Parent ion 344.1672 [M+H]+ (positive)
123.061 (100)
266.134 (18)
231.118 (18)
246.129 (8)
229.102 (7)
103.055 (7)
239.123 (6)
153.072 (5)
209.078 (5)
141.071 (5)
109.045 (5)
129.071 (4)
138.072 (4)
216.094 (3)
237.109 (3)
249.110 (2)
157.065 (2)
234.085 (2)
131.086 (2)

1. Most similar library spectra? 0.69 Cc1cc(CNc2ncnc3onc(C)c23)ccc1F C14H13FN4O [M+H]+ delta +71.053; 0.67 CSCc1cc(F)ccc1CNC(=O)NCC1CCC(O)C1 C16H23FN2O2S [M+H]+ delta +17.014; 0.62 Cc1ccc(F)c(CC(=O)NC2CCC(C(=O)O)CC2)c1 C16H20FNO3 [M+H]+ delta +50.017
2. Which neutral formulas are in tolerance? C14H28Cl2FN3O (+1.7 ppm), C18H19F2N5 (-2.7 ppm), C20H22FNO3 (+4.5 ppm), C18H24F3NS (+5.2 ppm), C16H21N7S (+5.9 ppm); 45 CHNOPSFCl formulas within 10 ppm
3. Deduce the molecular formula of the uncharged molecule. C20H22FNO3
4. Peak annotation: 266.134 C18H17FN+; 153.072 C9H10FO+; 123.061 C8H8F+
5. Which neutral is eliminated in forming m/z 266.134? C2H6O3
6. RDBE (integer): 10
7. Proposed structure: COCc1cc(CNC(=O)C2(O)CCc3ccccc3C2)ccc1F
8. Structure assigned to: N-{[4-fluoro-3-(methoxymethyl)phenyl]methyl}-2-hydroxy-1,2,3,4-tetrahydronaphthalene-2-carboxamide
9. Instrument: Bruker timsTOF Pro 2
10. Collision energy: 40 eV
